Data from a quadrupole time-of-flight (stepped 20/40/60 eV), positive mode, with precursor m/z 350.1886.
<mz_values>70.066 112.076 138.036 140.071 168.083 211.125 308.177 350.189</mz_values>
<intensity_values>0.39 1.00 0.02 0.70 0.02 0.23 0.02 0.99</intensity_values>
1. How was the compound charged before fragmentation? [M+H]+
2. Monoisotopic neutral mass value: 349.1802
3. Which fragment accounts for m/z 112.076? C6H10NO+
4. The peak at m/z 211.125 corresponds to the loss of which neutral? C7H9NO2
5. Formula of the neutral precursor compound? C18H24FN3O3
6. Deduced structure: COc1cc(F)ccc1N1CCN(C(=O)C2CCCN2C(C)=O)CC1
